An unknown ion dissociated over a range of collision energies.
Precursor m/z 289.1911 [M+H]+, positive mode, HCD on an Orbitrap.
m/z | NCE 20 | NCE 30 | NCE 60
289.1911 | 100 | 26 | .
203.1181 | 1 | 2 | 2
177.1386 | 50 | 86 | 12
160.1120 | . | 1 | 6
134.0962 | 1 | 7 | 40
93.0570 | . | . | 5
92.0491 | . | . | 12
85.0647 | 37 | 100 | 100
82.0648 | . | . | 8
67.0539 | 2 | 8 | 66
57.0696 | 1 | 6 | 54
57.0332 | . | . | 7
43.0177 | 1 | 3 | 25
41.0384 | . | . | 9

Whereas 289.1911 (C17H25N2O2+) is the most intense fragment under gentle conditions, 85.0647 (C5H9O+) prevails under harsh ones.
Major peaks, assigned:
177.1386 C11H17N2+; 134.0962 C9H12N+; 92.0491 C6H6N+; 85.0647 C5H9O+; 67.0539 C5H7+; 57.0696 C4H9+; 43.0177 C2H3O+
Candidate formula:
C17H24N2O2
Annotation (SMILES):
O=C(C1CCCCO1)N1CCC(Cc2cccnc2)CC1
